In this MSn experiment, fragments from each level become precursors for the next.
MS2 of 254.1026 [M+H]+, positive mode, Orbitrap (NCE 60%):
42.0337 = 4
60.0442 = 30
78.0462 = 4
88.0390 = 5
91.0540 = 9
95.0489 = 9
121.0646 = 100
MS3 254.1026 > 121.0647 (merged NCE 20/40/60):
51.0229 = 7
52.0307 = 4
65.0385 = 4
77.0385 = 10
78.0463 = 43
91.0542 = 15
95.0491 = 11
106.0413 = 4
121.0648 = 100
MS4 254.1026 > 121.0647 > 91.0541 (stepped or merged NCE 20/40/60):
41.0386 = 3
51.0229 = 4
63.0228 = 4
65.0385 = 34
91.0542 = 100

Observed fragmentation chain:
C12H16NO5+ -(C4H7NO4)-> C8H9O+ -(CH2O)-> C7H7+
Q: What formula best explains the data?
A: C12H15NO5
Q: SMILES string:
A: C(=O)(Cc1ccc(OC)cc1)NC(CO)C(=O)O
